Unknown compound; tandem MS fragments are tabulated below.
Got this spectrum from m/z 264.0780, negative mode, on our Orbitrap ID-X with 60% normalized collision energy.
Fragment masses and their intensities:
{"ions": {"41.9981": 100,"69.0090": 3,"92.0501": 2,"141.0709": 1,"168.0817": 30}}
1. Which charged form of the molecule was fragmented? [M-H]-
2. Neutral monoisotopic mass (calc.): 265.0851
3. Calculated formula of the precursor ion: C15H10N3O2-
4. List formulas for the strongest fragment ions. 168.0817 C12H10N-; 41.9981 CNO-
5. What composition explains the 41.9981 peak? CNO-
6. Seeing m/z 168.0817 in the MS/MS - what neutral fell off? C3N2O2
7. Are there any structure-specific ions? 41.9981 = cyanate
8. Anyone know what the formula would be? C15H11N3O2
9. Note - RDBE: 12
10. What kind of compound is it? Benzenoids > Benzene and substituted derivatives > Biphenyls and derivatives
11. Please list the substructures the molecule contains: amide; nitrile; benzene ring
12. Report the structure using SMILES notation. N#CC(=NO)C(=O)Nc1ccc(-c2ccccc2)cc1
13. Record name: DHODH-IN-11
